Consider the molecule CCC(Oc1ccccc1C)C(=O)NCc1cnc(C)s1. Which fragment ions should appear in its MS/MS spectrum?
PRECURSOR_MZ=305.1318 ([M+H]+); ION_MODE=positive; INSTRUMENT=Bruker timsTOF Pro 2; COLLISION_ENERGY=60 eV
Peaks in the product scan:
m/z: 70.995 80.050 86.006 88.022 100.022 108.045 112.022 126.038 127.033 140.053 183.059
abundance: 104 57 200 129 305 134 1000 50 454 83 164
assignment: - [C5H6N+] [C3H4NS+] - [C4H6NS+] - [C5H6NS+] - [C5H7N2S+] - [C8H11N2OS+]
